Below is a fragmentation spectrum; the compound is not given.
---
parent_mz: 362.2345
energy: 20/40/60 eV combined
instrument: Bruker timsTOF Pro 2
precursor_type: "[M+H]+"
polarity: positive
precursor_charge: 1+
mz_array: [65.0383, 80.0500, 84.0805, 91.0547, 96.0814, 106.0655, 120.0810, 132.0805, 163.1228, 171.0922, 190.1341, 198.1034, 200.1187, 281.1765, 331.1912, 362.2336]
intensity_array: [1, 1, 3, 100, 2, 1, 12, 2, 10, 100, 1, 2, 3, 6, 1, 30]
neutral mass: 361.2266
precursor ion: C22H28N5+
fragments: 281.1765 C17H21N4+, 171.0922 C11H11N2+, 163.1228 C10H15N2+, 120.0810 C8H10N+, 91.0547 C7H7+
formula: C22H27N5
groups: secondary amine; tertiary amine; benzene ring; pyridine; pyrrolidine; pyrazole
smiles: CN1CCC(CNCc2cnn(Cc3ccccc3)c2)C1c1cccnc1
